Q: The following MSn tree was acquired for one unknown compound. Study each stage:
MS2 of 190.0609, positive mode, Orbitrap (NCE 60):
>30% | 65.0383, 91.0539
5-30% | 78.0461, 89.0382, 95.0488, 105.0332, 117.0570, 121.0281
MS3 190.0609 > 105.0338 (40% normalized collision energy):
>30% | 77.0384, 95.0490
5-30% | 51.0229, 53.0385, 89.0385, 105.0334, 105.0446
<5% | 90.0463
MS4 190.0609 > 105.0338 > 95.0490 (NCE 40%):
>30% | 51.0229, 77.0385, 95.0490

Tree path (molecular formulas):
C9H8N3O2+ -(C2H3N3O)-> C7H5O+
Ionized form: [M+H]+. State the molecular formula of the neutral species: C9H7N3O2. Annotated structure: O=C(O)c1cccc(-n2ccnn2)c1.
